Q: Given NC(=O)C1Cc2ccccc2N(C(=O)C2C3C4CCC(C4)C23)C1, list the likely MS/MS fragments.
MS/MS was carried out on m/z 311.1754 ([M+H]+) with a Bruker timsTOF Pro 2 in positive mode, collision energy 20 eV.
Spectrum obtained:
{"peakList": [[79.0543, 89], [107.0860, 75], [135.0809, 1000], [177.1029, 218], [294.1489, 58], [311.1761, 323]]}
CCS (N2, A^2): 173.5
